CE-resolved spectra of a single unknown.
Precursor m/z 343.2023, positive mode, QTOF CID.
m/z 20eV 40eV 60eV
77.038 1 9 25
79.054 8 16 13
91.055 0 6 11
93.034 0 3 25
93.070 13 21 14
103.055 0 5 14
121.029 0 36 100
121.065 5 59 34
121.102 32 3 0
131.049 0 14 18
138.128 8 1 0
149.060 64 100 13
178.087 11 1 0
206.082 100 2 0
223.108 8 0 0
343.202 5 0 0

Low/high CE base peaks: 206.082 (C11H12NO3+) / 121.029 (C7H5O2+).
What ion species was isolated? [M+H]+. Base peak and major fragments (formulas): 206.082 C11H12NO3+, 178.087 C10H12NO2+, 149.060 C9H9O2+, 131.049 C9H7O+, 121.102 C9H13+, 121.065 C8H9O+, 121.029 C7H5O2+, 103.055 C8H7+. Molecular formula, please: C20H26N2O3. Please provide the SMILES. c1(OCC)ccccc1C(=O)NCC(=O)N1CC2(CCC2)C1C1CC1.
